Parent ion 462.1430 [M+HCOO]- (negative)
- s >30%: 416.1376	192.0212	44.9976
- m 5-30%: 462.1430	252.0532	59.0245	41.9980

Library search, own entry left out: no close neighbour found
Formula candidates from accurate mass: C18H28Cl2F3NO2 (-0.3 ppm), C17H22F3N5O2S (+0.4 ppm), C15H25ClN7O3P (+0.7 ppm), C21H24ClN3O4 (-1.8 ppm), C11H25Cl2F4N7O (+3.4 ppm); 75 CHNOPSFCl formulas within 5 ppm
Molecular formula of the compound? C21H24ClN3O4
Give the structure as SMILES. COc1ccc(CCNC(=O)NC2CC(=O)N(c3ccc(Cl)cc3)C2)cc1OC
MS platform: Orbitrap ID-X
CE: merged NCE 15/20/60
